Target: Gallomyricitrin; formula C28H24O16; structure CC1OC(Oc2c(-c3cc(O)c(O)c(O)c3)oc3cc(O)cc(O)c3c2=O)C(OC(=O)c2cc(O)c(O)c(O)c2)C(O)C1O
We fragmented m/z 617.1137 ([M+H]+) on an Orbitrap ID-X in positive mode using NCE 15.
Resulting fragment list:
153.0184,19 C7H5O4+
207.0291,9 C10H7O5+
219.0657,7 C12H11O4+
221.0449,2 C11H9O5+
263.0554,10 C13H11O6+
281.0663,100 C13H13O7+
299.0770,73 C13H15O8+
319.0459,3 C15H11O8+
